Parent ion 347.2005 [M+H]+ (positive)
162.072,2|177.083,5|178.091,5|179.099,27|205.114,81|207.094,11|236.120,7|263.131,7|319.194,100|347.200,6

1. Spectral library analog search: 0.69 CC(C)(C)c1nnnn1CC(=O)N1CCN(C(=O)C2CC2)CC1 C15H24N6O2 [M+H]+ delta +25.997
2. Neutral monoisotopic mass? 346.1917
3. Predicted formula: C17H23FN6O
4. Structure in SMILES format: CC(C)(C)c1nnnn1CC(=O)N1CCN(c2ccccc2F)CC1
5. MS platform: Bruker timsTOF Pro 2
6. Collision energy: 20 eV
7. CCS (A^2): 180.8
